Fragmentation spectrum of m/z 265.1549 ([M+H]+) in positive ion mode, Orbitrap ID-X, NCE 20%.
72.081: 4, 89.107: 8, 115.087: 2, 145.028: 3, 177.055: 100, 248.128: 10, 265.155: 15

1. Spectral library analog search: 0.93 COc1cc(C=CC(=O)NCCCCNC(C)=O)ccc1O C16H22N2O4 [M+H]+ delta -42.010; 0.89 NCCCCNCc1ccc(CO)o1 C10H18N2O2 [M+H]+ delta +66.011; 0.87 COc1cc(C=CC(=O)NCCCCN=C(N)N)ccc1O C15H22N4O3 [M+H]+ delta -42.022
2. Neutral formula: C14H20N2O3
3. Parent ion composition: C14H21N2O3+
4. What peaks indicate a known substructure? 177.055 = feruloyl acylium
5. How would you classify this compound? Phenylpropanoids and polyketides > Cinnamic acids and derivatives
6. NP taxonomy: Alkaloids; Ornithine alkaloids; Polyamines
7. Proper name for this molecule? Feruloylputrescine
8. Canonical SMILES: COc1cc(C=CC(=O)NCCCCN)ccc1O
